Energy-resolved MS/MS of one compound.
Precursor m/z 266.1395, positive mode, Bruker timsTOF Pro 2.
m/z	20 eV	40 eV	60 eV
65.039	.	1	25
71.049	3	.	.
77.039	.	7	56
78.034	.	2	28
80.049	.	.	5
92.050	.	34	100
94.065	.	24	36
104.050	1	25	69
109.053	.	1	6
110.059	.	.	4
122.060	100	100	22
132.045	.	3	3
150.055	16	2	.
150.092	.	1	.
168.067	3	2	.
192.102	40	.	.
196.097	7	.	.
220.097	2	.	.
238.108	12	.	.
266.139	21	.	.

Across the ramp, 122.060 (C7H8NO+) is the base peak at the low end and 92.050 (C6H6N+) at the high end.
ADDUCT	[M+H]+
FORMULA	C14H19NO4
SMILES	c1c(NC(=O)C(C)C)cccc1OCC(=O)OCC
